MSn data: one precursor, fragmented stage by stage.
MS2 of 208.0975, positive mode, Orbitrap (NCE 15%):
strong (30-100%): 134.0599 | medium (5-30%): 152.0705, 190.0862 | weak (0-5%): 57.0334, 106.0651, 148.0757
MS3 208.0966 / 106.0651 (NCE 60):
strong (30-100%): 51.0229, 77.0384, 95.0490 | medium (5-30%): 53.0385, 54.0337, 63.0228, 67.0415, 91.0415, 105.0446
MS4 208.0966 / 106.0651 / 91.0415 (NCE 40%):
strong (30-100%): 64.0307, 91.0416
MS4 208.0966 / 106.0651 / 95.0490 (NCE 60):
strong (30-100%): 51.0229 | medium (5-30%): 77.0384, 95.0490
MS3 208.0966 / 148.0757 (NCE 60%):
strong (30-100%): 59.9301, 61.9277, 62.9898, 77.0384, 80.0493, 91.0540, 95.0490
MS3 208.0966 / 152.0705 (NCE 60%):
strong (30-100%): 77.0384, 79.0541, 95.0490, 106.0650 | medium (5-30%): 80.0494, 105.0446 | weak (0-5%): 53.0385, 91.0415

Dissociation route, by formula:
C11H14NO3+, minus C4H6O3 gives C7H8N+, minus CH3 gives C6H5N+
C11H14NO3+, minus C2H4O2 gives C9H10NO+
C11H14NO3+, minus C3H4O gives C8H10NO2+
Adduct	[M+H]+
Formula	C11H13NO3
Smiles	CCC(=O)Nc1ccc(C)cc1C(=O)O
